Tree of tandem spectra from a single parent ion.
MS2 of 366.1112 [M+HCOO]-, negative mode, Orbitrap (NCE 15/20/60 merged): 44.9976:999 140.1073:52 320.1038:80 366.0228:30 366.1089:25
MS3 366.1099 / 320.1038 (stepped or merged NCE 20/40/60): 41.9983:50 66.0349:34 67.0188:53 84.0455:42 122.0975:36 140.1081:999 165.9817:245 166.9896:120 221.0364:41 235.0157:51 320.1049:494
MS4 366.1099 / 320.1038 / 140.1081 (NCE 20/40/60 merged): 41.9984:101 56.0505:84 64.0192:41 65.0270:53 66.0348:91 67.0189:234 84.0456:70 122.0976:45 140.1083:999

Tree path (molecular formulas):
C14H19F3N3O3S-, minus CH2O2 gives C13H17F3N3OS-, minus C5H3F3N2S gives C8H14NO-
Q: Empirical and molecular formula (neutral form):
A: C13H18F3N3OS
Q: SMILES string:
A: CC(C)(C)NC(=O)C1CCN(c2nc(C(F)(F)F)cs2)C1
